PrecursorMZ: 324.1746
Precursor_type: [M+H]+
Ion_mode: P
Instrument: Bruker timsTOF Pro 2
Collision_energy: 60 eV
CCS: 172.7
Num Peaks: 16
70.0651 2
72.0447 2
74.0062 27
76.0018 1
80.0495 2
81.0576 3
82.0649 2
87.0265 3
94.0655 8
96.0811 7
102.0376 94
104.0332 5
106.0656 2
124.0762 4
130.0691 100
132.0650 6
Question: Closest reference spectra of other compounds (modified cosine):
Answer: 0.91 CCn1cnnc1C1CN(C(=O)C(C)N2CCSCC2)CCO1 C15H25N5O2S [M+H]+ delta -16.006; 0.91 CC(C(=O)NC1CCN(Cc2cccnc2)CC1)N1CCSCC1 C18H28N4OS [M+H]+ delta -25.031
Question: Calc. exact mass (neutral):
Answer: 323.1667
Question: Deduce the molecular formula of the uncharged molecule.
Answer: C16H25N3O2S
Question: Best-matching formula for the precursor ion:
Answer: C16H26N3O2S+
Question: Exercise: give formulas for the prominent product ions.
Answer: 130.0691 C6H12NS+, 102.0376 C4H8NS+, 96.0811 C6H10N+, 94.0655 C6H8N+, 74.0062 C2H4NS+
Question: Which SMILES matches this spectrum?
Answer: C1CSCCN1C(C)C(=O)N1CCOCC1c1cccn1C
